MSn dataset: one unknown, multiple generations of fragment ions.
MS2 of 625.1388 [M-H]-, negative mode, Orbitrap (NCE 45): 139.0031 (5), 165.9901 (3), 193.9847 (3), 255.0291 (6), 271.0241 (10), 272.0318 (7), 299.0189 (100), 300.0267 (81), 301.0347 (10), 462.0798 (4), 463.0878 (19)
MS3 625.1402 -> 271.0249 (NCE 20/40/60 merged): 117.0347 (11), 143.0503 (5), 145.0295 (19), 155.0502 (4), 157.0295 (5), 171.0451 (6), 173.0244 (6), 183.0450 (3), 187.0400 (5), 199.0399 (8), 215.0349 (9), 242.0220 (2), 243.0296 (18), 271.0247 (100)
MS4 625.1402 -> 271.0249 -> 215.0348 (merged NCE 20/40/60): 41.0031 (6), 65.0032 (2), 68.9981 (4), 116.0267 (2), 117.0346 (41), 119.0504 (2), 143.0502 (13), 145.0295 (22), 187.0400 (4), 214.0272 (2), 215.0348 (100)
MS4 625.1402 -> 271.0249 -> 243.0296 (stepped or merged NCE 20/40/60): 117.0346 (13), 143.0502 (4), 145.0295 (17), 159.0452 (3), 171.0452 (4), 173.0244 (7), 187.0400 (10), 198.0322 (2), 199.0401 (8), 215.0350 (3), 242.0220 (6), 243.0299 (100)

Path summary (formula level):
C27H29O17- -(C13H22O11)-> C14H7O6- -(C2O2)-> C12H7O4-
C27H29O17- -(C13H22O11)-> C14H7O6- -(CO)-> C13H7O5-
- Neutral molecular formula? C27H30O17
- Superclass/class: Phenylpropanoids and polyketides > Flavonoids
- Structure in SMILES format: O=c1c(OC2OC(CO)C(O)C(O)C2O)c(-c2ccc(O)cc2)oc2c(OC3OC(CO)C(O)C(O)C3O)c(O)cc(O)c12
- What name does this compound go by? Linocinamarin
